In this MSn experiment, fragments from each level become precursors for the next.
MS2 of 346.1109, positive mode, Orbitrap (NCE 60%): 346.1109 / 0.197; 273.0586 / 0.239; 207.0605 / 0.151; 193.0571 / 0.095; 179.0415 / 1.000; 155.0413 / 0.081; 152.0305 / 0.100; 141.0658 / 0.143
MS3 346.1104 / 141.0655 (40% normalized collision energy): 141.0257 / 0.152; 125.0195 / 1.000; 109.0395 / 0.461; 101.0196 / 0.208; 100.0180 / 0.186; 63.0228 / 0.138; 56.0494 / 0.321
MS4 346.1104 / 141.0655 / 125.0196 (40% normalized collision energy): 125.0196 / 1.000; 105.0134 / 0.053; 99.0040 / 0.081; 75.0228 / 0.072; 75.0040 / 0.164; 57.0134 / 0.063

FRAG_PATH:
C16H14F2N5O2+, minus C10H5F2N3 gives C6H9N2O2+
adduct: [M+H]+
formula: C16H13F2N5O2
smiles: COC(=O)c1cnn(-c2cc(Nc3c(F)cccc3F)ncn2)c1C
